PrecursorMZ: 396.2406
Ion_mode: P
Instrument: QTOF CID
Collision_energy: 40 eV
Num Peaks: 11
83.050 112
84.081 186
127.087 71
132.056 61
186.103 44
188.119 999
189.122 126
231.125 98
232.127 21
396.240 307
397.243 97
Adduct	[M+H]+
Candidate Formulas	C17H32F3N5S (+0.7 ppm), C18H37NO6S (-2.1 ppm), C22H29N5O2 (+3.0 ppm), C18H34FNO7 (+3.5 ppm), C22H37NOS2 (+4.2 ppm); 38 CHNOPSFCl formulas within 10 ppm
Formula	C22H29N5O2
Precursor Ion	C22H30N5O2+
Fragments	231.125 C12H15N4O+; 188.119 C11H14N3+; 132.056 C7H6N3+; 84.081 C5H10N+; 83.050 C5H7O+
Diagnostic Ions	84.081 = tetrahydropyridinium (piperidine type)
Groups	amide; pyridine; piperidine
Smiles	CC1CC1C(=O)N1CCCCC1c1nc(-c2ccnc(N3CCCCC3)c2)no1
